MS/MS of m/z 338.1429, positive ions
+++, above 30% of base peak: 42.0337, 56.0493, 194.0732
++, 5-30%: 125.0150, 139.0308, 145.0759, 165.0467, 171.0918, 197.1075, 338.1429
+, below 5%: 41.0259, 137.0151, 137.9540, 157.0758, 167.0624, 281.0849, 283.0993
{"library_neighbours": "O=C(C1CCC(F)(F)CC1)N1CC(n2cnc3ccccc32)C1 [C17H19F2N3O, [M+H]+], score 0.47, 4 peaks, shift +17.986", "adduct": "[M+H]+", "formula": "C20H20ClN3", "precursor_ion": "C20H21ClN3+", "fragments": "197.1075 C13H13N2+, 194.0732 C11H13ClN+, 165.0467 C10H10Cl+, 145.0759 C9H9N2+, 139.0308 C8H8Cl+, 125.0150 C7H6Cl+, 56.0493 C3H6N+, 42.0337 C2H4N+", "diagnostic_ions": "125.0150 = chlorobenzyl", "class": "Benzene and substituted derivatives / Diphenylmethanes", "smiles": "Clc1ccc(C2(c3ccc(-c4cn[nH]c4)cc3)CCNCC2)cc1", "instrument": "Orbitrap ID-X", "collision_energy": "NCE 45"}
